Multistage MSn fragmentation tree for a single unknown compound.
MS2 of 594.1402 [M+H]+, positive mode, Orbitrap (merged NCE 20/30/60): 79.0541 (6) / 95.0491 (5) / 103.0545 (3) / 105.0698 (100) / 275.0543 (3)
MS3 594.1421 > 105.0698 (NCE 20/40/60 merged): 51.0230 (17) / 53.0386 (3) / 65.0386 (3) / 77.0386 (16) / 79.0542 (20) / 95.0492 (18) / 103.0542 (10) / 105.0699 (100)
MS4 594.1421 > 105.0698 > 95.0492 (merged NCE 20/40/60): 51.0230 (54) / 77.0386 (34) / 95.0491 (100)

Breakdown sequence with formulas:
C34H28NO5S2+ -(C26H19NO5S2)-> C8H9+
FORMULA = C34H27NO5S2
SMILES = O=C(c1ccc(OC)cc1)c1ccccc1-c1ccc2c(c1)S(=O)(=O)Cc1cc(C(=O)NCc3ccc(C)cc3)sc1-2
